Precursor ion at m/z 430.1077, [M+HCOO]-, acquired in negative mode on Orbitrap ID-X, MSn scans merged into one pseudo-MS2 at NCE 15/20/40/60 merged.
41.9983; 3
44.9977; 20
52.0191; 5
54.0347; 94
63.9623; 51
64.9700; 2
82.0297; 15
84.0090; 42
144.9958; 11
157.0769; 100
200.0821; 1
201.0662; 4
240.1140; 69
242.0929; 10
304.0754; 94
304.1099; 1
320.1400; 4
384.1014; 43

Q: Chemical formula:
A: C19H19N3O4S
Q: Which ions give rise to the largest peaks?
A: 384.1014 C19H18N3O4S-, 304.0754 C14H14N3O3S-, 240.1140 C14H14N3O-, 157.0769 C10H9N2-, 144.9958 C5H5O3S-, 82.0297 C4H4NO-, 63.9623 O2S-, 54.0347 C3H4N-
Q: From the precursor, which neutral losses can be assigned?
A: CH2O2 (formic acid from the adduct) to 384.1014
Q: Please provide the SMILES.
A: Cn1nc(-c2ccccc2)cc1C(=O)N1CC(S(=O)(=O)Cc2ccco2)C1
